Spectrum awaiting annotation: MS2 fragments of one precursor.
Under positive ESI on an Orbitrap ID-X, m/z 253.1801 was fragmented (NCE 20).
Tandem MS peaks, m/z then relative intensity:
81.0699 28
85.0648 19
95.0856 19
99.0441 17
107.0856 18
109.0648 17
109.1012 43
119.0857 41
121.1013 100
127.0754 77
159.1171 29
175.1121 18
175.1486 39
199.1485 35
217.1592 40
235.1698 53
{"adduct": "[M+H]+", "neutral_mass": "252.1725", "precursor_ion": "C15H25O3+", "fragments": "235.1698 C15H23O2+; 127.0754 C7H11O2+; 121.1013 C9H13+", "neutral_losses": "H2O (water) to 235.1698", "formula": "C15H24O3", "rdbe": "4", "class": "Lipids and lipid-like molecules > Fatty Acyls > Fatty acids and conjugates", "groups": "carboxylic acid; ketone", "smiles": "C=C(C=CC(CCC(=O)O)C(C)C)CCC(C)=O"}
